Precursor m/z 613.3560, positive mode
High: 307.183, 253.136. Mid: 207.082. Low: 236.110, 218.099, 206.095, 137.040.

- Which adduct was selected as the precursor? [2M+H]+
- What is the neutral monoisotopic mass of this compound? 306.1744
- Predicted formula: C17H23FN2O2
- What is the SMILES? NCC1CCN(C(=O)c2ccc(F)c(COCC3CC3)c2)C1
- What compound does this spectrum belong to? 1-(1-{3-[(cyclopropylmethoxy)methyl]-4-fluorobenzoyl}pyrrolidin-3-yl)methanamine
- Instrument: Bruker timsTOF Pro 2
- Collision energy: 40 eV
- Collision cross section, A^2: 239.9
